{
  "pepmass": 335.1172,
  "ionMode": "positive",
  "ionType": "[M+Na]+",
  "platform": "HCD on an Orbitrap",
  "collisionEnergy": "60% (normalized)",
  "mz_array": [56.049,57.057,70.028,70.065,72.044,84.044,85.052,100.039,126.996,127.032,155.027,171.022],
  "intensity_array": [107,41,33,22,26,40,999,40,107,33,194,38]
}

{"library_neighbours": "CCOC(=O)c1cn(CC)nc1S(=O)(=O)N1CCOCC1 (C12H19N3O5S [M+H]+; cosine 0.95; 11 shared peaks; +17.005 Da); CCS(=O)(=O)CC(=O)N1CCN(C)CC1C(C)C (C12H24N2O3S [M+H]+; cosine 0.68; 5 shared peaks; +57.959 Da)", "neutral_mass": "312.1274", "candidate_formulas": "C18H17FN2O2 (+1.8 ppm), C17H22ClFO2 (-4.0 ppm), C13H18ClFN6 (+4.6 ppm); 22 CHNOPSFCl formulas within 5 ppm", "formula": "C18H17FN2O2", "groups": "amide, benzene ring, aryl fluoride", "smiles": "CC(=O)Nc1cccc(NC(=O)C2(c3ccc(F)cc3)CC2)c1"}
